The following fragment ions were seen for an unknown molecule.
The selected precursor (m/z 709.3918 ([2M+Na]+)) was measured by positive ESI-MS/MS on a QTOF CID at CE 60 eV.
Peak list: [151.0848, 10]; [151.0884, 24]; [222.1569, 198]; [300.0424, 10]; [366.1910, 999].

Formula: C18H25N5O2
Smiles: CN(C)C(=O)C1CCCN1CCCNC(=O)c1n[nH]c2ccccc12
